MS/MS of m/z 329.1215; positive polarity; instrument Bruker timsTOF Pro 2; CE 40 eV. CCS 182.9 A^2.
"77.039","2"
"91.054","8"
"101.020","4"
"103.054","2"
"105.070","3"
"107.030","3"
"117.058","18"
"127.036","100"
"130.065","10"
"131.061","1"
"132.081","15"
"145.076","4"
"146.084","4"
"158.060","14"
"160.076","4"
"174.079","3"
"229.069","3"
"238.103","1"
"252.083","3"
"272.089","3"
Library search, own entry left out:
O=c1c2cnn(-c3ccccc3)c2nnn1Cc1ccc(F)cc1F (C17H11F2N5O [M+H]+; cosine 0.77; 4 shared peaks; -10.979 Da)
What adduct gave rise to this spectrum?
[M+H]+
Determine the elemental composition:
C17H14F2N4O
Proposed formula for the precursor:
C17H15F2N4O+
Fragment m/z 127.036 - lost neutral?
C10H10N4O
Rings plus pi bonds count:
12
Groups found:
amide; benzene ring; aryl fluoride
Candidate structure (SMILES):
Cc1cccc(-n2cc(C(=O)NCc3cc(F)ccc3F)nn2)c1
Compound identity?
N-[(2,5-difluorophenyl)methyl]-1-(3-methylphenyl)-1H-1,2,3-triazole-4-carboxamide
